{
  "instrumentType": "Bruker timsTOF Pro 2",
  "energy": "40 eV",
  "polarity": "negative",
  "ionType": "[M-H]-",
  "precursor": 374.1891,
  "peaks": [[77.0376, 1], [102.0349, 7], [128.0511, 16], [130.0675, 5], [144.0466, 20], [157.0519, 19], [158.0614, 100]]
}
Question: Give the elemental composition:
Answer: C23H25N3O2
Question: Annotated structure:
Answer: O=C(Cn1ccc(=O)c2ccccc21)NC1CCN(Cc2ccccc2)CC1
Question: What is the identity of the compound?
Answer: N-(1-benzylpiperidin-4-yl)-2-(4-oxo-1,4-dihydroquinolin-1-yl)acetamide
